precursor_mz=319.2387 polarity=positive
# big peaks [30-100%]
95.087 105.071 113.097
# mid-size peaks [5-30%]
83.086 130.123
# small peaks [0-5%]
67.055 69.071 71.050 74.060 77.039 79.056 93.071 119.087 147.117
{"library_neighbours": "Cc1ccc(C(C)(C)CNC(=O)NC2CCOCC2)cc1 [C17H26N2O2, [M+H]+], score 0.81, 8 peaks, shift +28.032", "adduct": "[M+H]+", "formula": "C19H30N2O2", "smiles": "CCC1CC(NC(=O)NCc2ccccc2CC(C)C)CCO1", "instrument": "Bruker timsTOF Pro 2", "collision_energy": "40 eV", "ccs": "179.5"}
